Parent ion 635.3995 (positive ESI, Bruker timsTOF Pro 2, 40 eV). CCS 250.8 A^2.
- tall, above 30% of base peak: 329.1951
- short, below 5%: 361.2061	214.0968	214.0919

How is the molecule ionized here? [2M+Na]+
State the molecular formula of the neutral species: C16H26N4O2
Please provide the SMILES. CCC1COCCN1C(=O)NC1CCCCC1n1cccn1
Compound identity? 3-ethyl-N-[2-(1H-pyrazol-1-yl)cyclohexyl]morpholine-4-carboxamide
